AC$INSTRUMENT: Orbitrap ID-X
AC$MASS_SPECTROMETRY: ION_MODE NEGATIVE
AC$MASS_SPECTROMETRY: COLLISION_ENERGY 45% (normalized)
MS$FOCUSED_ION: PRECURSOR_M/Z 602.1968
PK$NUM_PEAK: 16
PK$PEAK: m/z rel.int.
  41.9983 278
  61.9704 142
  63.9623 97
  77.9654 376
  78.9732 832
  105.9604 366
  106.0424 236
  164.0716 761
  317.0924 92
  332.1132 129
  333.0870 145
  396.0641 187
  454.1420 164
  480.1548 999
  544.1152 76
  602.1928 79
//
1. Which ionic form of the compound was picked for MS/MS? [M-H]-
2. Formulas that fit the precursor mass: C32H33N3O7S (+0.3 ppm), C27H36F3N3O5S2 (-1.3 ppm), C21H32ClF5N9O2P (+2.6 ppm), C20H41F3N3O8PS2 (+2.6 ppm); 334 CHNOPSFCl formulas within 5 ppm
3. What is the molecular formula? C32H33N3O7S
4. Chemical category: Organoheterocyclic compounds > Quinolines and derivatives > Pyrroloquinolines
5. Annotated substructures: amide; lactam; methoxy; sulfonamide; benzene ring; pyridine
6. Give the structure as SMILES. CCOc1c2c(c(OCC)c3ncccc13)CN(c1ccc(CS(=O)(=O)NC(=O)Cc3ccccc3OC)cc1C)C2=O
